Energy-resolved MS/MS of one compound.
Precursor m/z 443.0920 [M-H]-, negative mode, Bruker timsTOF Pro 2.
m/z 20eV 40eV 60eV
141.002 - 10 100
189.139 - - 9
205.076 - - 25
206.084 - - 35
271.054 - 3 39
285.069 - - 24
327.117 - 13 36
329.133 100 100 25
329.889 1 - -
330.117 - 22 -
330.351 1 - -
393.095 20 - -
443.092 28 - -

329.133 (C18H21N2O2S-) rules the low-energy spectrum, and 141.002 (C6H5O2S-) rules the high-energy one.
Q: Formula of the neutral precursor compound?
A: C19H22F2N2O4S2
Q: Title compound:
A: N-(2-butyl-2,3-dihydro-1H-isoindol-4-yl)-2-difluoromethanesulfonylbenzene-1-sulfonamide
Q: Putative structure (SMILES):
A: CCCCN1Cc2cccc(NS(=O)(=O)c3ccccc3S(=O)(=O)C(F)F)c2C1
